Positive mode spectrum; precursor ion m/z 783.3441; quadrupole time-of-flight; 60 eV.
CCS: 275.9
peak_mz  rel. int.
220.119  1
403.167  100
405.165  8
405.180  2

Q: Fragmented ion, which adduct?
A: [2M+Na]+
Q: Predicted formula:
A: C19H28N2O4S
Q: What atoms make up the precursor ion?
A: C38H56N4NaO8S2+
